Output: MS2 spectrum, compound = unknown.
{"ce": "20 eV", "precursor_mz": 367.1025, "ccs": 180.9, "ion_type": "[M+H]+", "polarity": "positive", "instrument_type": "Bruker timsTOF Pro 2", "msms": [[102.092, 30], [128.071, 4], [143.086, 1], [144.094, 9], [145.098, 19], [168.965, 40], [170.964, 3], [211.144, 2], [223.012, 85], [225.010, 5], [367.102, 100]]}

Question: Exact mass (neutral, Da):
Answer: 366.0943
Question: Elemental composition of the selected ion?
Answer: C17H24BrN2O2+
Question: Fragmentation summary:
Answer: 223.012 C11H12Br+; 168.965 C7H6Br+; 145.098 C6H13N2O2+; 144.094 C11H12+; 102.092 C5H12NO+
Question: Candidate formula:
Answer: C17H23BrN2O2
Question: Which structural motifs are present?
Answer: urea; benzene ring; morpholine; aryl bromide
Question: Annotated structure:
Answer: CC1COCCN1C(=O)NC(c1ccc(Br)cc1)C1CCC1
Question: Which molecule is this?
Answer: N-[(4-bromophenyl)(cyclobutyl)methyl]-3-methylmorpholine-4-carboxamide
